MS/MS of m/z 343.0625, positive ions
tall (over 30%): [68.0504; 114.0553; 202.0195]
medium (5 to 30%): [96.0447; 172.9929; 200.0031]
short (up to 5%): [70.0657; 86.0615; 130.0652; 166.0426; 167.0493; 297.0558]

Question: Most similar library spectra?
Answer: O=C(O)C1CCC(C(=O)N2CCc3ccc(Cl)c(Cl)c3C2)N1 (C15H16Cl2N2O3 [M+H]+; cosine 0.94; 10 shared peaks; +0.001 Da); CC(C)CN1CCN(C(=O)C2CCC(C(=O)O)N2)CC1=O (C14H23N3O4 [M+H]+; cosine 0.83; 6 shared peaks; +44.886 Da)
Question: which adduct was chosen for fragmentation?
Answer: [M+H]+
Question: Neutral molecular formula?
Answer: C15H16Cl2N2O3
Question: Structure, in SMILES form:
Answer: O=C(O)C1CCC(C(=O)N2CCc3c(ccc(Cl)c3Cl)C2)N1
Question: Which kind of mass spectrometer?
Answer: Bruker timsTOF Pro 2
Question: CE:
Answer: 40 eV
Question: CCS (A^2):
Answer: 179.0
